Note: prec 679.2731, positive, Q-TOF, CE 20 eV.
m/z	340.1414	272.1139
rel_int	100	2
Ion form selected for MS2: [2M+H]+. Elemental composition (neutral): C17H17N5O3. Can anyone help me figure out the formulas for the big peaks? 340.1414 C17H18N5O3+. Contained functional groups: amide, lactam, pyridine, furan, pyrazole. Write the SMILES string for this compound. Cc1n[nH]c2ncc(NC(=O)C3CC(=O)N(Cc4ccco4)C3)cc12.
